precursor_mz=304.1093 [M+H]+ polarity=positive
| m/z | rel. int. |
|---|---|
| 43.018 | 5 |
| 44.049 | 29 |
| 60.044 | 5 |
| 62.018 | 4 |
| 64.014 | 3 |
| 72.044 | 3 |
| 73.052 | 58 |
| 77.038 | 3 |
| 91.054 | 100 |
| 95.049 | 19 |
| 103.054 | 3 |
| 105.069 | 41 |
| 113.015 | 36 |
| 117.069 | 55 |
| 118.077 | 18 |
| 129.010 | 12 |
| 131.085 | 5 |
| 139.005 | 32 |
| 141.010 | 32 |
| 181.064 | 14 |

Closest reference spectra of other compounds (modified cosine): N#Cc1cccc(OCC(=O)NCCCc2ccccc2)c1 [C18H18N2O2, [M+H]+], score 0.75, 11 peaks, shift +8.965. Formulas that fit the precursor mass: C15H14FN3O3 (+0.3 ppm), C17H18ClNO2 (-1.9 ppm), C10H15ClFN7O (+3.2 ppm); 23 CHNOPSFCl formulas within 5 ppm. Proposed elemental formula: C17H18ClNO2. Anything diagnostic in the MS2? 91.054 = benzyl/tropylium. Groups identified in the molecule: amide; benzene ring; aryl chloride. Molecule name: 2-(4-chlorophenoxy)-N-(3-phenylpropyl)acetamide. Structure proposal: O=C(COc1ccc(Cl)cc1)NCCCc1ccccc1. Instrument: Orbitrap ID-X. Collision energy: NCE 60.
